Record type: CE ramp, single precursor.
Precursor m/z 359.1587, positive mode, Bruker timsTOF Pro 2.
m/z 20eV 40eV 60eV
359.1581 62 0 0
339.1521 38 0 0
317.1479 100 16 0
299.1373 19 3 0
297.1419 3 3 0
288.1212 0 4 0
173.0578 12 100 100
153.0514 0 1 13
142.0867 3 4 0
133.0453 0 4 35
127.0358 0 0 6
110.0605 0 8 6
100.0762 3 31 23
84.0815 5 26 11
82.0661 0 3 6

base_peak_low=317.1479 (C15H20F3N2O2+); base_peak_high=173.0578 (C9H8F3+)
- What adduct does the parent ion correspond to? [M+H]+
- Give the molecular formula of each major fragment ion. 339.1521 C17H21F2N2O3+; 317.1479 C15H20F3N2O2+; 299.1373 C15H18F3N2O+; 173.0578 C9H8F3+; 153.0514 C9H7F2+; 133.0453 C9H6F+; 100.0762 C5H10NO+; 84.0815 C5H10N+
- Elemental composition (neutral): C17H21F3N2O3
- Structure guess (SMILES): CC(=O)N1CCCC(O)(C(=O)NCc2ccc(C(F)(F)F)cc2C)C1
